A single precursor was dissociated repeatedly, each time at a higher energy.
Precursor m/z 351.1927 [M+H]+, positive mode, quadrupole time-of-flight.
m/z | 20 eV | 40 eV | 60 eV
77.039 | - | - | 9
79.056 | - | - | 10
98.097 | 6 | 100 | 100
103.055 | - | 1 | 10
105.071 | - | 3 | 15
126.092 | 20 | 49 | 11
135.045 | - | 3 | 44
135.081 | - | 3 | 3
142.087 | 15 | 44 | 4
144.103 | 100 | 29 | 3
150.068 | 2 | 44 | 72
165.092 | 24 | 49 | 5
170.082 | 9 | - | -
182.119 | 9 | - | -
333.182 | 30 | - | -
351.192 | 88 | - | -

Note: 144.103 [C7H14NO2+] is the top peak at low CE, replaced by 98.097 [C6H12N+] once the energy is high.
FRAGMENTS: 333.182 C18H25N2O4+; 165.092 C10H13O2+; 150.068 C9H10O2+; 144.103 C7H14NO2+; 142.087 C7H12NO2+; 135.045 C8H7O2+; 126.092 C7H12NO+; 105.071 C8H9+
FORMULA: C18H26N2O5
SMILES: COc1ccc(OC)c(CCNC(=O)N2CCC(C)C(C(=O)O)C2)c1
